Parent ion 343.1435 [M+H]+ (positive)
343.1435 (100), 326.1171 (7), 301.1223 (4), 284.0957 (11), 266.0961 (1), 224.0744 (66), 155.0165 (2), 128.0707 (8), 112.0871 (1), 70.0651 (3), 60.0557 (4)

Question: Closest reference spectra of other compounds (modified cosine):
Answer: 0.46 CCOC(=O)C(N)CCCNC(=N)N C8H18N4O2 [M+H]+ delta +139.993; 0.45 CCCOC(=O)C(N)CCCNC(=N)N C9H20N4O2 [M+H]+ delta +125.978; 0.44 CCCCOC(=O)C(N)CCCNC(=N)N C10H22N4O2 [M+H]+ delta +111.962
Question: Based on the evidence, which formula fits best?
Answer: C14H22N4O4S
Question: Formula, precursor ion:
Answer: C14H23N4O4S+
Question: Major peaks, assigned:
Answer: 326.1171 C14H20N3O4S+, 284.0957 C13H18NO4S+, 224.0744 C11H14NO2S+, 128.0707 C6H10NO2+, 60.0557 CH6N3+
Question: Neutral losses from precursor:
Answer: H3N (ammonia) to 326.1171
Question: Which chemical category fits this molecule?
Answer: Carboxylic acids and derivatives / Amino acids, peptides, and analogues
Question: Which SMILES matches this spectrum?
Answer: C(CCC(NS(=O)(=O)c1ccc(C)cc1)C(=O)OC)N=C(N)N
Question: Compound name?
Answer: Tame
Question: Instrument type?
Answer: Orbitrap ID-X
Question: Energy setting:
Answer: 20% (normalized)
